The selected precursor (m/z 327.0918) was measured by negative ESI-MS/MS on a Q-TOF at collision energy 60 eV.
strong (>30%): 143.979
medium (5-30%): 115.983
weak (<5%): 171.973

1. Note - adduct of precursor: [M-H]-
2. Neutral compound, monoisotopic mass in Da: 328.0990
3. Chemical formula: C15H18ClFN2O3
4. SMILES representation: CCC1C(=O)N(CC)CCN1C(=O)c1cc(F)c(O)c(Cl)c1
